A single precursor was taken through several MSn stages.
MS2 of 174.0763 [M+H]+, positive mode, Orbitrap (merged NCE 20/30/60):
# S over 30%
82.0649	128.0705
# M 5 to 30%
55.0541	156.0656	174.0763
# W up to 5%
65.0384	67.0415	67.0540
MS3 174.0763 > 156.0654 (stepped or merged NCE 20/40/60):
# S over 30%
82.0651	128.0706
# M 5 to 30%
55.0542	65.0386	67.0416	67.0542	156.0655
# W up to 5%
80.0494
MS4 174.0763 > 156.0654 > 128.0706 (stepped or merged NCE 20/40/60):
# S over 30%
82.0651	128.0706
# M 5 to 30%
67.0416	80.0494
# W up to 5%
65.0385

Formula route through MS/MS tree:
C7H12NO4+ -(H2O)-> C7H10NO3+ -(CO)-> C6H10NO2+
formula	C7H11NO4
smiles	C(=O)(O)C1CCC(N)(C(=O)O)C1
name	trans-ACPD
